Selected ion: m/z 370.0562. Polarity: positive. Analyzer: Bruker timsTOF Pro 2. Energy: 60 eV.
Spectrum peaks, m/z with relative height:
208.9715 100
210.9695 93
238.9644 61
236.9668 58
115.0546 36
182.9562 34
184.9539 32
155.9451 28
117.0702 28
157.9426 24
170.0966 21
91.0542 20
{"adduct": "[M+H]+", "neutral_mass": "369.0477", "precursor_ion": "C18H17BrN3O+", "fragments": "236.9668 C9H6BrN2O+, 208.9715 C8H6BrN2+, 117.0702 C9H9+, 115.0546 C9H7+, 91.0542 C7H7+", "diagnostic_ions": "91.0542 = benzyl/tropylium", "formula": "C18H16BrN3O", "rdbe": "12", "groups": "tertiary amine; benzene ring; pyridine; pyrimidine; aryl bromide", "smiles": "O=c1cc(CN2CCc3ccccc3C2)nc2ccc(Br)cn12"}
